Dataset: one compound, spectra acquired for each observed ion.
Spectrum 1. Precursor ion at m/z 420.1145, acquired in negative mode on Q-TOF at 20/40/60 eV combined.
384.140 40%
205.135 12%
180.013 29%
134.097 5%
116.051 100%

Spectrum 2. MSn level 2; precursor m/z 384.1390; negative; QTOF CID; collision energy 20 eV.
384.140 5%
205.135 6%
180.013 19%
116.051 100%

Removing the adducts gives 385.1451 from 420.1145 as [M+Cl]-; 385.1463 from 384.1390 as [M-H]-.
1. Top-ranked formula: C20H23N3O3S
2. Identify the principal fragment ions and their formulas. from the [M+Cl]- precursor, 384.140 C20H22N3O3S-, 205.135 C12H17N2O-, 180.013 C8H6NO2S-, 134.097 C9H12N-, 116.051 C8H6N-
3. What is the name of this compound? 2-[N-methyl(4-cyanophenyl)methanesulfonamido]-N-(2,4,6-trimethylphenyl)acetamide
4. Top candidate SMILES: N(C)(CC(=O)Nc1c(C)cc(C)cc1C)S(=O)(=O)Cc1ccc(C#N)cc1
